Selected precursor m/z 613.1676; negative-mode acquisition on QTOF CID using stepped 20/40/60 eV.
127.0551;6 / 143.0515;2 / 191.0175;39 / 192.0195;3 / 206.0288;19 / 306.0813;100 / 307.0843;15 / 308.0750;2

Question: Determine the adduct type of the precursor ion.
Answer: [2M-H]-
Question: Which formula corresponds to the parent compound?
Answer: C15H17NO4S
Question: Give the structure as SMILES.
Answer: CC(C)C(NS(=O)(=O)c1ccc2ccccc2c1)C(=O)O
